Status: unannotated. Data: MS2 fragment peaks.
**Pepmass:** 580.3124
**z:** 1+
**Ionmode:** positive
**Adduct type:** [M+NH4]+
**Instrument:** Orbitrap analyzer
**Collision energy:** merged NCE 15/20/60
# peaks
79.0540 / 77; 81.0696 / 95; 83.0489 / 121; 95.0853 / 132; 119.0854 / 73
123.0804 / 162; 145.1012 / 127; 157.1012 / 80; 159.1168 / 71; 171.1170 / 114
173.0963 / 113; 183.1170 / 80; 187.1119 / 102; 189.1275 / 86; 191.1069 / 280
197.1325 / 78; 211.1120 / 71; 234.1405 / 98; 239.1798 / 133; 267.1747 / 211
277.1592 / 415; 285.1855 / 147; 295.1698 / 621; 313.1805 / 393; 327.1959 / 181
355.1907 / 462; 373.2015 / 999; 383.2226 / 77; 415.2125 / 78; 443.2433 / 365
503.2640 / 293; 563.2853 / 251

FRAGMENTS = 443.2433 C26H35O6+; 373.2015 C22H29O5+; 355.1907 C22H27O4+
FORMULA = C30H42O10
RDBE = 10
SMILES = CCCC(=O)OC1C(C)CC2(OC(C)=O)C(=O)C3(C)C4CC(C)(C)C(OC(C)=O)C4C(=O)C3(C)C(OC(C)=O)C12
